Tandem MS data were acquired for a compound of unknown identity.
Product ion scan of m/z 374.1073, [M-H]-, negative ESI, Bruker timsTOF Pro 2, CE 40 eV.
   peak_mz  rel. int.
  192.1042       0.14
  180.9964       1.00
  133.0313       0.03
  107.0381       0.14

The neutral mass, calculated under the [M-H]- assumption, is 374.1073 + 1.0073 = 375.1146 Da.
Taking C19H21NO5S from the 103 candidates at 10 ppm (+1.4 ppm error, RDBE 10).
Assign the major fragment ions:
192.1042 C11H14NO2-, loss of C8H6O3S
180.9964 C8H5O3S-, loss of C11H15NO2
107.0381 C6H5NO-, loss of C13H15O4S
Pieces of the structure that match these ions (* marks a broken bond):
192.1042 *Nc1cccc(OCC2CCCO2)c1
180.9964 *C(=O)c1ccccc1S(C)(=O)=O
107.0381 *Nc1cccc(O*)c1
What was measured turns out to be c1cccc(C(=O)Nc2cccc(OCC3CCCO3)c2)c1S(C)(=O)=O, i.e. C19H21NO5S.
